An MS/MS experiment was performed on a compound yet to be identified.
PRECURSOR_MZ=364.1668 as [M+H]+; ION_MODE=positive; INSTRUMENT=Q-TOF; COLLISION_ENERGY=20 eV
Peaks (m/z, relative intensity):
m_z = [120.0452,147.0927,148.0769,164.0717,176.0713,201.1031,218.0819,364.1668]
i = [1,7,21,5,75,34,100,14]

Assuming [M+H]+, what neutral mass results? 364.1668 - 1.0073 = 363.1595 Da.
The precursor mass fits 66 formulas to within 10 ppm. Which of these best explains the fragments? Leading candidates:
C18H22FN3O4 +0.2 ppm, 100%
C14H21N9OS +1.5 ppm, 100%
C21H21N3O3 +3.4 ppm, 100%
Rather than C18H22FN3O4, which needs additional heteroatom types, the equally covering C21H21N3O3 is selected (+3.4 ppm, RDBE 13).
Major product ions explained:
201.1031 C12H13N2O+, loss of C9H9NO2
176.0713 C10H10NO2+, loss of C11H12N2O
164.0717 C9H10NO2+, loss of C12H12N2O
148.0769 C9H10NO+, loss of C12H12N2O2
147.0927 C9H11N2+, loss of C12H11NO3
Suggested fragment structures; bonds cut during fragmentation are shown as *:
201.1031 *CCc1nc(-c2ccc(CC)cc2)no1
176.0713 *CN1C(=O)C(C)Oc2ccccc21
164.0717 *N1C(=O)C(C)Oc2ccccc21
Which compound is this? 4-{2-[3-(4-ethylphenyl)-1,2,4-oxadiazol-5-yl]ethyl}-2-methyl-3,4-dihydro-2H-1,4-benzoxazin-3-one, C21H21N3O3, SMILES c1cccc2c1OC(C)C(=O)N2CCc1nc(-c2ccc(CC)cc2)no1.
FYI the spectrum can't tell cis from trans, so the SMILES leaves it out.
